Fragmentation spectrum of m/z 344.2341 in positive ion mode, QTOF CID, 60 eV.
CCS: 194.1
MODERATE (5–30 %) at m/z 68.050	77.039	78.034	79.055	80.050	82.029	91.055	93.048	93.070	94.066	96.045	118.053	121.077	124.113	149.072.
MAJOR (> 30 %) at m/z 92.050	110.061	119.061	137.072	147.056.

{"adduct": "[M+H]+", "formula": "C20H29N3O2", "name": "2-cyclopropyl-N-{3-ethoxyspiro[3.5]nonan-1-yl}-N-methylpyrimidine-5-carboxamide", "smiles": "CCOC1CC(N(C)C(=O)c2cnc(C3CC3)nc2)C12CCCCC2"}
